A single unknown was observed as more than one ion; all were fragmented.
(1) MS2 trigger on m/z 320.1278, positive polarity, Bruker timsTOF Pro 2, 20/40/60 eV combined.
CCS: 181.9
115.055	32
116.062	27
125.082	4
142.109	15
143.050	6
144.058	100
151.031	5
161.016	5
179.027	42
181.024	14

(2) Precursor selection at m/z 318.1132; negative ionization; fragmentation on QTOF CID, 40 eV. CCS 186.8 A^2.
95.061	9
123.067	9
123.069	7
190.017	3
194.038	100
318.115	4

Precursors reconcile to 319.1205 from 320.1278 as [M+H]+; 319.1205 from 318.1132 as [M-H]-.
Q: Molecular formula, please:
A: C15H18ClN5O
Q: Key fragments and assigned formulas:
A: from the [M-H]- precursor, 194.038 C10H9ClNO-; 123.067 C5H7N4-
Q: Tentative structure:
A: CCCC(NC(=O)C1CC1c1cccc(Cl)c1)c1nnn[nH]1
